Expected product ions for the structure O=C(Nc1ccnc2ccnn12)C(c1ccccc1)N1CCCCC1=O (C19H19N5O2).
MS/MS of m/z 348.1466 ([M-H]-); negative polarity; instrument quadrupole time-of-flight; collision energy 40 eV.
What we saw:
>30%: [133.052]
5-30%: [81.035; 83.051]
